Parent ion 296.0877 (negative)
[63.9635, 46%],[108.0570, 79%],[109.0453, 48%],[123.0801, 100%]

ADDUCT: [M-H]-
NEUTRAL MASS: 297.0947
FORMULA: C13H16FN3O2S
SMILES: CC(C)c1cc(NS(=O)(=O)Cc2cccc(F)c2)[nH]n1
INSTRUMENT: Bruker timsTOF Pro 2
COLLISION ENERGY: 60 eV
CCS: 165.8
